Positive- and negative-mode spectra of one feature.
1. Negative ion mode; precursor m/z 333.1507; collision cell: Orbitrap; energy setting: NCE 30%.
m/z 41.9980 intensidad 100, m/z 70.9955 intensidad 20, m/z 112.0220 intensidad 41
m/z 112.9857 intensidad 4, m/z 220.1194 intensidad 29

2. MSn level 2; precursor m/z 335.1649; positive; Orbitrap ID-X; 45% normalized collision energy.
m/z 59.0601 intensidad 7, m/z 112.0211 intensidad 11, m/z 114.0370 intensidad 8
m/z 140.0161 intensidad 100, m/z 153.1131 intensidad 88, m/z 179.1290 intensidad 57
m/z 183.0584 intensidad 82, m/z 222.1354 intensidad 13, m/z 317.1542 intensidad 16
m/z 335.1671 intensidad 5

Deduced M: 334.1580 from 333.1507 as [M-H]-, 334.1576 from 335.1649 as [M+H]+.
Best-fit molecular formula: C15H22N6OS. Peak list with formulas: from the [M-H]- precursor, 220.1194 C10H14N5O-, 112.0220 C5H6NS-, 41.9980 CNO-. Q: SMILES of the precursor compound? CCNc1cc(NCCNC(=O)c2sc(C)nc2C)nc(C)n1.
